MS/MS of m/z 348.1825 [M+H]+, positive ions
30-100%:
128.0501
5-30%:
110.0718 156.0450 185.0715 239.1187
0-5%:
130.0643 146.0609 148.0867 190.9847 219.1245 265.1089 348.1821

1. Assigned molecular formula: C20H21N5O
2. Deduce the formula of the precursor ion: C20H22N5O+
3. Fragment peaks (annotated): 239.1187 C15H15N2O+, 156.0450 C10H6NO+, 128.0501 C9H6N+
4. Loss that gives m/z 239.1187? C5H7N3
5. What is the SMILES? Cc1ccc(NC2CCN(C(=O)c3nccc4ccccc34)CC2)nn1
6. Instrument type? Bruker timsTOF Pro 2
7. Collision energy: 40 eV
8. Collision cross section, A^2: 181.2
